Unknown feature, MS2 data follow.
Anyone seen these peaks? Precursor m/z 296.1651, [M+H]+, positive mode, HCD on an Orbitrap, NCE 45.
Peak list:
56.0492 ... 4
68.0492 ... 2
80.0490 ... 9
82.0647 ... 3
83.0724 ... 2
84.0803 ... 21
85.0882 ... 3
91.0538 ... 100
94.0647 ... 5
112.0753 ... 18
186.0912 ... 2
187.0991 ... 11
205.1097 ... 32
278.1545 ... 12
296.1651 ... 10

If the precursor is [M+H]+, then M = 296.1651 - 1.0073 = 295.1578 Da.
We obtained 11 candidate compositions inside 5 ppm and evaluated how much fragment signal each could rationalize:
C16H22FNO3 -1.9 ppm, 99%
C19H21NO2 +2.0 ppm, 100%
C14H22ClN5 +4.9 ppm, 87%
The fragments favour C19H21NO2 (+2.0 ppm; RDBE 10).
Given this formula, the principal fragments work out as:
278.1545 C19H20NO+, loss of water (H2O)
205.1097 C12H15NO2+, loss of C7H7
187.0991 C12H13NO+, loss of C7H9O
112.0753 C6H10NO+, loss of C13H12O
91.0538 C7H7+, loss of C12H15NO2; benzyl/tropylium
84.0803 C5H10N+, loss of C14H12O2; tetrahydropyridinium (piperidine type)
80.0490 C5H6N+, loss of C14H16O2
Cleaved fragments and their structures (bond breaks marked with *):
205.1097 *Oc1ccc(C(=O)C2CCNCC2)cc1
187.0991 *c1ccc(C(=O)C2CCNCC2)cc1
112.0753 *C(=O)C1CCNCC1
91.0538 *Cc1ccccc1
Compound: O=C(c1ccc(OCc2ccccc2)cc1)C1CCNCC1; Formula: C19H21NO2
